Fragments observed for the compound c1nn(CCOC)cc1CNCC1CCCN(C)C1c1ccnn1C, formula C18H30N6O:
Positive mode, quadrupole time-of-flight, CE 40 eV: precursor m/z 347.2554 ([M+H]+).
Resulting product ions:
- faint [<5%]: 83.0610 [C4H7N2+], 98.0970 [C6H12N+]
- moderate [5-30%]: 81.0455 [C4H5N2+], 95.0610 [C5H7N2+], 149.1082 [C9H13N2+], 168.1143 [C8H14N3O+], 180.1498 [C10H18N3+]
- intense [>30%]: 139.0872 [C7H11N2O+]
Ion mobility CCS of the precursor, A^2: 177.7
